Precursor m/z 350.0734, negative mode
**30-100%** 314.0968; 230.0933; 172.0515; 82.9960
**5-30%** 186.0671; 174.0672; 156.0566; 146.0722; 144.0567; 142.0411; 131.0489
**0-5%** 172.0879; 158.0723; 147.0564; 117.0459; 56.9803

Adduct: [M+Cl]-
Formula: C16H17N3O2S
Groups: ketone; alcohol; benzene ring; thiophene; imidazole
Smiles: N(CCCO)c1nc2ccccc2n1CC(=O)c1cccs1
Instrument: Orbitrap ID-X, MSn scans merged into one pseudo-MS2
Collision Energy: merged NCE 15/20/40/60
